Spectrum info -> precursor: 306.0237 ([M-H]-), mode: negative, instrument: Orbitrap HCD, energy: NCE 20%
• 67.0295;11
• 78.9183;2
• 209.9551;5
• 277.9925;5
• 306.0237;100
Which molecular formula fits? C13H14BrN3O. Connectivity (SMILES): CCn1nccc1C(=O)Nc1ccc(Br)c(C)c1.
